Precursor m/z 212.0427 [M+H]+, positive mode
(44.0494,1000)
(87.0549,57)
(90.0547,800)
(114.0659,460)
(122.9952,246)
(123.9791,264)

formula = C4H10N3O5P
rdbe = 2
class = Amino acids, peptides, and analogues
np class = Amino acids and Peptides; Small peptides
name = Phosphocreatine
smiles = CN(CC(=O)O)C(N)=NP(=O)(O)O
instrument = Orbitrap ID-X
collision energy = NCE 30%
